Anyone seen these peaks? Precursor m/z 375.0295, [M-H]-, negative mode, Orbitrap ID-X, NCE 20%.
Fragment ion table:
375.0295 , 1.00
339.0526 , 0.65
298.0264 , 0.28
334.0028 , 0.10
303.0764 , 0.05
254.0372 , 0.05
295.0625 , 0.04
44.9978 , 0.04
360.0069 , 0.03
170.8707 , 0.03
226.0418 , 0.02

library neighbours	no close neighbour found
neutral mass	376.0381
candidate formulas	C18H14Cl2N2O3 (-3.6 ppm), C13H10F6O6 (-3.7 ppm), C8H16F4N2O6S2 (-4.8 ppm); 100 CHNOPSFCl formulas within 5 ppm
formula	C18H14Cl2N2O3
precursor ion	C18H13Cl2N2O3-
class	Benzenoids > Benzene and substituted derivatives > Benzoic acids and derivatives
smiles	c1(-c2cc(Cl)c(Nc3ccccc3C(=O)O)c(Cl)c2)c(C)noc1C
name	FB23
